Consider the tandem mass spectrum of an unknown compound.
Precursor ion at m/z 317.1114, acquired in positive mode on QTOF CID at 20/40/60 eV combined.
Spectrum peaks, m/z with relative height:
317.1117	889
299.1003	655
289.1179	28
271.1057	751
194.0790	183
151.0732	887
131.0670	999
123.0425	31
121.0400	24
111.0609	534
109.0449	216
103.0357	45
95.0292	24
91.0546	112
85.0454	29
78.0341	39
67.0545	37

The [M+H]+ assignment implies a neutral mass of 317.1114 - 1.0073 = 316.1041 Da.
Entry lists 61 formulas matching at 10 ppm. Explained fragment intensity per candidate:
C7H15F3N8OS -0.1 ppm, 65%
C14H15F3N2O3 +2.0 ppm, 99%
C9H16ClF3N6O +4.8 ppm, 74%
C8H16F3N6O2P +5.3 ppm, 83%
Formula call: C14H15F3N2O3 | +2.0 ppm | RDBE 7
Fragments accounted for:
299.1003 C14H14F3N2O2+, loss of water (H2O)
271.1057 C13H14F3N2O+, loss of formic acid (or H2O + CO) (CH2O2)
194.0790 C8H11F3NO+, loss of C6H5NO2
151.0732 C7H10F3+, loss of C7H6N2O3
131.0670 C7H9F2+, loss of C7H7FN2O3
111.0609 C7H8F+, loss of C7H8F2N2O3
109.0449 C7H6F+, loss of C7H10F2N2O3
103.0357 C5H5F2+, loss of C9H11FN2O3
78.0341 C5H4N+, loss of C9H12F3NO3
Rough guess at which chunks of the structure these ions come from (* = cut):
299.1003 *C(=O)c1ccc(C(=O)NC2CCCC(C(F)(F)F)C2)cn1
271.1057 *c1ccc(C(=O)NC2CCCC(C(F)(F)F)C2)cn1
194.0790 *C(=O)NC1CCCC(C(F)(F)F)C1
151.0732 *C1CCCC(C(F)(F)F)C1
Record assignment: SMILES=O=C(NC1CCCC(C(F)(F)F)C1)c1ccc(C(=O)O)nc1; formula=C14H15F3N2O3
